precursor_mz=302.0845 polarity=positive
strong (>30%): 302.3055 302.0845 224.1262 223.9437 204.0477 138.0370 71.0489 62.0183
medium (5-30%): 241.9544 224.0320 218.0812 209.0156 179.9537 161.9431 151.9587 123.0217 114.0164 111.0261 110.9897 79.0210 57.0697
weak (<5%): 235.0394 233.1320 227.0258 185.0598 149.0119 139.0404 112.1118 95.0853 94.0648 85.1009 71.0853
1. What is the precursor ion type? [M+H]+
2. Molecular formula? C16H15NO3S
3. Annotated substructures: amide; ketone; benzene ring; thiophene
4. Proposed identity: N-[4-(2-thienylcarbonyl)phenyl]tetrahydro-2-furancarboxamide
5. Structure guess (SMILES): c1cc(C(=O)c2cccs2)ccc1NC(=O)C1CCCO1
6. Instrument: Orbitrap ID-X
7. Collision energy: NCE 20
